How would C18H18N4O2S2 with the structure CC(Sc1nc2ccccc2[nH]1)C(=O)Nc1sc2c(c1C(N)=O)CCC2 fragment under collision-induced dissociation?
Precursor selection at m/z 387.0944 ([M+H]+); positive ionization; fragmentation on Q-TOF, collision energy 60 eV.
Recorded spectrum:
{"mz_values": [119.0606, 136.0219, 137.0424, 151.0330, 166.0330, 177.0488, 192.0484],
 "intensity_values": [9, 15, 10, 31, 9, 11, 100]}
